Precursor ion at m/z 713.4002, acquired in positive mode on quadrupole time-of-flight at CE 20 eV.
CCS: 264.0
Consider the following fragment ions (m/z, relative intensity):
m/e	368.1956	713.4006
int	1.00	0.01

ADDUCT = [2M+Na]+
NEUTRAL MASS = 345.2052
FORMULA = C19H27N3O3
PRECURSOR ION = C38H54N6NaO6+
FRAGMENTS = 368.1956 C19H27N3NaO3+
RDBE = 8
